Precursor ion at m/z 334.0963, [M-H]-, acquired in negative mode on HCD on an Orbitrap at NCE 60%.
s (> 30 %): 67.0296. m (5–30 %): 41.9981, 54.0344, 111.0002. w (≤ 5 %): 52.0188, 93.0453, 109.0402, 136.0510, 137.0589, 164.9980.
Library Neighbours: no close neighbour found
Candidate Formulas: C16H18ClN3O3 (-0.3 ppm), C14H14FN5O4 (+1.8 ppm), C12H19F2N5S2 (-4.2 ppm); 32 CHNOPSFCl formulas within 5 ppm
Formula: C16H18ClN3O3
Fragments: 111.0002 C6H4Cl-, 93.0453 C5H5N2-, 67.0296 C3H3N2-, 54.0344 C3H4N-, 52.0188 C3H2N-, 41.9981 CNO-
Diagnostic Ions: 41.9981 = cyanate
Groups: carboxylic acid; amide; benzene ring; pyrazole; aryl chloride
Smiles: C(C)C(NC(=O)C(C)n1cccn1)(C(=O)O)c1ccc(Cl)cc1
